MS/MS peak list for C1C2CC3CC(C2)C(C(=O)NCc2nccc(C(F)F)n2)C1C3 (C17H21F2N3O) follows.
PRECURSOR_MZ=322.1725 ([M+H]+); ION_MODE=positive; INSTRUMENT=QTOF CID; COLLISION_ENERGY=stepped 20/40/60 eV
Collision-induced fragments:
idx	mz	Abundance
1	67.0554	0.023
2	77.0395	0.021
3	79.0551	0.039
4	93.0705	0.082
5	107.0860	0.053
6	135.1176	1.000
7	160.0688	0.202
8	163.1124	0.043
9	322.1733	0.233
Ion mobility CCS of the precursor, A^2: 176.7
